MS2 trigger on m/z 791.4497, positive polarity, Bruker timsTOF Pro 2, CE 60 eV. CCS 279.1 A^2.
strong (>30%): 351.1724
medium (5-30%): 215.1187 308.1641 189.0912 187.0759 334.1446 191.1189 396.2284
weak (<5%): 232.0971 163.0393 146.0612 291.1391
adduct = [2M+H]+
neutral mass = 395.2209
formula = C23H29N3O3
precursor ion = C46H59N6O6+
smiles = CN(C)Cc1ccc(CNC(=O)N2CCCC2c2cccc3c2OCCO3)cc1
name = 2-(2,3-dihydro-1,4-benzodioxin-5-yl)-N-({4-[(dimethylamino)methyl]phenyl}methyl)pyrrolidine-1-carboxamide
